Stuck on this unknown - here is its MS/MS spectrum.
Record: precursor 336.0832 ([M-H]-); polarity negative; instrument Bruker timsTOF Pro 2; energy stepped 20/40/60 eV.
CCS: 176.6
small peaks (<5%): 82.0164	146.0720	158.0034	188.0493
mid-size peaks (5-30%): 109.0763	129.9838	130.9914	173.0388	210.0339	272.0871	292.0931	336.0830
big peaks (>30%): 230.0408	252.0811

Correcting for [M-H]-, the parent compound comes out at 336.0832 + 1.0073 = 337.0905 Da.
85 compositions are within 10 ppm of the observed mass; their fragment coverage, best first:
C12H17F2N3O4S -0.9 ppm, 100%
C15H16FN3O3S +2.5 ppm, 100%
C15H19N3O2S2 -4.1 ppm, 100%
Coverage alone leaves C12H17F2N3O4S and C15H19N3O2S2 tied. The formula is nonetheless C12H17F2N3O4S (-0.9 ppm, RDBE 5).
Going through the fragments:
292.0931 C11H16F2N3O2S-, loss of carbon dioxide (CO2)
272.0871 C11H15FN3O2S-, loss of CHFO2
252.0811 C11H14N3O2S-, loss of CH2F2O2
230.0408 C8H9FN3O2S-, loss of C4H7FO2
173.0388 C6H9N2O2S-, loss of C6H7F2NO2
Product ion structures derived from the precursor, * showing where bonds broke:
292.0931 *C1CN(S(=O)(=O)c2cn(C(C)C)cn2)CCC1(F)F
173.0388 *S(=O)(=O)c1cn(C(C)C)cn1
Correct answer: CC(C)n1cnc(S(=O)(=O)N2CCC(F)(F)C(C(=O)O)C2)c1 with formula C12H17F2N3O4S
